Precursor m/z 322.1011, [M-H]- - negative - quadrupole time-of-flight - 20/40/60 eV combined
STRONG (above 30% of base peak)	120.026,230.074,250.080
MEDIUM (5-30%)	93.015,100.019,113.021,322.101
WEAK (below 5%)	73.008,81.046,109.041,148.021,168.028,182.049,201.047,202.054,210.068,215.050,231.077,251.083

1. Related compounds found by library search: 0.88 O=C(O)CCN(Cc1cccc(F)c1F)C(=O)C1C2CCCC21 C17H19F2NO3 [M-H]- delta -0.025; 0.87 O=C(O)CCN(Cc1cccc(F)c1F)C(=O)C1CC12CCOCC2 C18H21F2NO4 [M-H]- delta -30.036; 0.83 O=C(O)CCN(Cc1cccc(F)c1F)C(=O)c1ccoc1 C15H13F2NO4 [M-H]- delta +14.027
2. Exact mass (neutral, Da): 323.1081
3. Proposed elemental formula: C15H15F2N3O3
4. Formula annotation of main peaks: 250.080 C12H10F2N3O-, 230.074 C12H9FN3O-, 120.026 C7H3FN-
5. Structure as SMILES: Cn1cc(C(=O)N(CCC(=O)O)Cc2cccc(F)c2F)cn1
